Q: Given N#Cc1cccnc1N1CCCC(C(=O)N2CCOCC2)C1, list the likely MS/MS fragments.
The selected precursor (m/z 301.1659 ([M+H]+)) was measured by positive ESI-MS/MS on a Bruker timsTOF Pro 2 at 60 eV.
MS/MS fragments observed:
158.072 (100, C9H8N3+), 121.040 (94), 103.030 (92, C6H3N2+), 93.045 (66, C5H5N2+), 132.056 (63, C7H6N3+), 105.045 (36, C6H5N2+), 144.056 (24, C8H6N3+), 78.034 (21, C5H4N+)
